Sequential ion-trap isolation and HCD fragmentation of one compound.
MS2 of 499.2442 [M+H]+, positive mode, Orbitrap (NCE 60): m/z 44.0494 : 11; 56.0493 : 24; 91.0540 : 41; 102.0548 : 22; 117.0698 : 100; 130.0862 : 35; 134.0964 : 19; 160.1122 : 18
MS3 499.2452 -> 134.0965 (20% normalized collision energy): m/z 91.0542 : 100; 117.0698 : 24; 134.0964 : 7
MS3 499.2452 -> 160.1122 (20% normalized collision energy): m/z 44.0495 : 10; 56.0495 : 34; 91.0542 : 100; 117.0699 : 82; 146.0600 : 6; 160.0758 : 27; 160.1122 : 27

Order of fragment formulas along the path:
C27H35N2O7+ -(C18H23NO7)-> C9H12N+
C27H35N2O7+ -(C16H21NO7)-> C11H14N+
FORMULA: C27H34N2O7
SMILES: CCOC(=O)C(CCc1ccccc1)NC(C)C(=O)N1Cc2cc(OC)c(OC)cc2CC1C(=O)O
NAME: Moexipril
